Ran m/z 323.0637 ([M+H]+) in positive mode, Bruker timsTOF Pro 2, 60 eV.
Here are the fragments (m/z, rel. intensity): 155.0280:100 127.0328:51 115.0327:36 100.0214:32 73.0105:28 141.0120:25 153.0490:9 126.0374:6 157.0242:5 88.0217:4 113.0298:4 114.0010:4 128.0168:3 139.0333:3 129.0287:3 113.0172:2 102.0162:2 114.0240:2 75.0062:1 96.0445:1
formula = C13H14N4O2S2
smiles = Cc1cnc(NC(=O)C2CC2C(=O)Nc2ncc(C)s2)s1
